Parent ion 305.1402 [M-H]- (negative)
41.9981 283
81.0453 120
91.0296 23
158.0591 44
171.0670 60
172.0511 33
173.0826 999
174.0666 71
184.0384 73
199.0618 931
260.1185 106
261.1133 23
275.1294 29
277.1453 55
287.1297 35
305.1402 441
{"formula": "C18H18N4O", "fragments": "277.1453 C17H17N4-; 199.0618 C10H7N4O-; 184.0384 C9H4N4O-; 173.0826 C9H9N4-; 171.0670 C9H7N4-; 158.0591 C8H6N4-; 81.0453 C4H5N2-; 41.9981 CNO-", "rdbe": "12", "smiles": "Cc1ccc(C)c(C(=O)Nc2ccc(-n3ccnc3C)nc2)c1", "instrument": "Orbitrap ID-X", "collision_energy": "45% (normalized)"}
